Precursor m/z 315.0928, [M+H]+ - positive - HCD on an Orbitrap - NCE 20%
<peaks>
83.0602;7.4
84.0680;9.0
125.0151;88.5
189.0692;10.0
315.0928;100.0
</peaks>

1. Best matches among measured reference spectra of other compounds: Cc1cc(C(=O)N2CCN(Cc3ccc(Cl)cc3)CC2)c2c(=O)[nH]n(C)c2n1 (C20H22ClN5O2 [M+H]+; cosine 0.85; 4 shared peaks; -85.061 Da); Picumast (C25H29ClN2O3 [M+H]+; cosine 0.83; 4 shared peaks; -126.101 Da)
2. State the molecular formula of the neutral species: C14H19ClN2O2S
3. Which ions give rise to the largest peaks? 189.0692 C7H13N2O2S+, 125.0151 C7H6Cl+, 84.0680 C4H8N2+, 83.0602 C4H7N2+
4. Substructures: tertiary amine, sulfonamide, benzene ring, piperazine, aryl chloride
5. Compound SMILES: O=S(=O)(C1CC1)N1CCN(Cc2ccc(Cl)cc2)CC1
